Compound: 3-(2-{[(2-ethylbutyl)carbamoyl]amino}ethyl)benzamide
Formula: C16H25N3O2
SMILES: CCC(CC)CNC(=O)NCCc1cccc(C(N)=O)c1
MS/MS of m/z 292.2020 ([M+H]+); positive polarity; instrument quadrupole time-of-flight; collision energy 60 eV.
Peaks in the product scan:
77.0393 : 51 <C6H5+> / 79.0543 : 9 <C6H7+> / 91.0548 : 41 <C7H7+> / 100.1123 : 4 <C6H14N+> / 102.0464 : 5 <C8H6+> / 103.0549 : 100 <C8H7+> / 105.0703 : 24 <C8H9+> / 117.0576 : 5 <C8H7N+> / 118.0655 : 22 <C8H8N+> / 120.0816 : 4 <C8H10N+> / 130.0657 : 8 <C9H8N+> / 131.0498 : 18 <C9H7O+>
